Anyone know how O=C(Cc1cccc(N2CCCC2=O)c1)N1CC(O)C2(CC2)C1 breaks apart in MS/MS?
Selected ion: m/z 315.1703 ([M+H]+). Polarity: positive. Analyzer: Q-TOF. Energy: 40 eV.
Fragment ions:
short (0-5%)	118.066, 81.058, 129.071
medium (5-30%)	146.097, 94.066, 202.088
tall (30-100%)	96.082, 174.092
Collision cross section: 177.7
